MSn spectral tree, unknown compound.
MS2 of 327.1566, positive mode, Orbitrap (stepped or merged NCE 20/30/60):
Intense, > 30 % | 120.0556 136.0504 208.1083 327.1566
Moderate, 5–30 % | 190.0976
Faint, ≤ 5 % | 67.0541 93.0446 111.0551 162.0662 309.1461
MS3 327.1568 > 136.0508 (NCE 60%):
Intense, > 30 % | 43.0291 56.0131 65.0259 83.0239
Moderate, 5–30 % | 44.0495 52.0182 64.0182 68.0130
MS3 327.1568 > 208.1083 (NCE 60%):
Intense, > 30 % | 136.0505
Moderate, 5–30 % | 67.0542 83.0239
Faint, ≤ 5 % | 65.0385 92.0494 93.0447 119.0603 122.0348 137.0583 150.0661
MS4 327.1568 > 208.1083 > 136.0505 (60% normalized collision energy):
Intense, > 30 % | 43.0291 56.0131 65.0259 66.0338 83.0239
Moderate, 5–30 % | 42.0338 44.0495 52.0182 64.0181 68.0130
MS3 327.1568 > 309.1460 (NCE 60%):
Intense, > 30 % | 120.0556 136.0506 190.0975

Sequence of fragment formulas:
C16H19N6O2+ -(C10H13N3O)-> C6H6N3O+
C16H19N6O2+ -(C6H5N3)-> C10H14N3O2+ -(C4H8O)-> C6H6N3O+
C16H19N6O2+ -(H2O)-> C16H17N6O+
Adduct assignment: [M+H]+
Assigned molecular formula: C16H18N6O2
Report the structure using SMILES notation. Cn1nc(C2CCCOC2)cc1NC(=O)c1nccn2ccnc12
